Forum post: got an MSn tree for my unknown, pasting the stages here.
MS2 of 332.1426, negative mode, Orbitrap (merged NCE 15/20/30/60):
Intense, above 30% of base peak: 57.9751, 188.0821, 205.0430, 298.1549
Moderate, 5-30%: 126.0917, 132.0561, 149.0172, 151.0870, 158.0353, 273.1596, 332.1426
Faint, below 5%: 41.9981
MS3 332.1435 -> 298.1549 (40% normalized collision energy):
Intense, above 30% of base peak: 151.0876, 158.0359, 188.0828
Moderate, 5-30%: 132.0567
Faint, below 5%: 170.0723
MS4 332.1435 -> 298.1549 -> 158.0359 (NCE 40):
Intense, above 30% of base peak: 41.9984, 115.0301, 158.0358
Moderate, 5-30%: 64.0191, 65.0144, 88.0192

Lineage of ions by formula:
C17H22N3O2S- -(H2S)-> C17H20N3O2-
1. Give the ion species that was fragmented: [M-H]-
2. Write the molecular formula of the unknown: C17H23N3O2S
3. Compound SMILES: CCC(=O)Nc1cccc(NC(=S)NC(=O)C2CCCCC2)c1
4. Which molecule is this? N-{[3-(propanoylamino)phenyl]carbamothioyl}cyclohexanecarboxamide
